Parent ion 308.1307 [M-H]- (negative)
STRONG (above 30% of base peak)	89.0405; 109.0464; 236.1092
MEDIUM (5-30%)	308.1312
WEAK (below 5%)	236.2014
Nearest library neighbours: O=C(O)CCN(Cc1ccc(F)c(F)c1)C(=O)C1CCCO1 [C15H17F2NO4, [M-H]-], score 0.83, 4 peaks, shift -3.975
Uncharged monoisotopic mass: 309.1376
Molecular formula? C16H20FNO4
What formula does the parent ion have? C16H19FNO4-
Top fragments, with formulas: 236.1092 C13H15FNO2-, 109.0464 C7H6F-
Compound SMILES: Cc1ccc(F)c(C(=O)N(CCC(=O)O)C2CCOCC2)c1
Instrument: Bruker timsTOF Pro 2
Collision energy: 20/40/60 eV combined
CCS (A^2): 174.9
